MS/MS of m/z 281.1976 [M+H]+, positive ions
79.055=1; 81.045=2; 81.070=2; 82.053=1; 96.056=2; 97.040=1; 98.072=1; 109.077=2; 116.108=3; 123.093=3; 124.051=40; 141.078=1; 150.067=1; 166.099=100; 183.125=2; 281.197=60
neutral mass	280.1899
formula	C14H24N4O2
fragments	166.099 C8H12N3O+, 124.051 C5H6N3O+, 116.108 C6H14NO+
smiles	CC(C)c1nn(C)cc1NC(=O)NC1CC(CCO)C1
instrument	Bruker timsTOF Pro 2
collision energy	20/40/60 eV combined
ccs	178.0
